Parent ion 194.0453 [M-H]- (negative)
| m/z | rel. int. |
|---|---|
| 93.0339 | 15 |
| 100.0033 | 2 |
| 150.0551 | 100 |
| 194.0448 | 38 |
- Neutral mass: 195.0532
- Formulas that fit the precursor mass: C7H11F2NOS (-1.9 ppm), C9H9NO4 (-3.0 ppm), C10H10FNS (+4.0 ppm)
- What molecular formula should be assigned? C9H9NO4
- Annotated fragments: 150.0551 C8H8NO2-; 93.0339 C6H5O-
- Report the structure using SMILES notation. OC(=O)CNC(=O)c1ccccc1O
- Molecule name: Salicyluric acid
- MS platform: Orbitrap ID-X
- Which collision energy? NCE 20
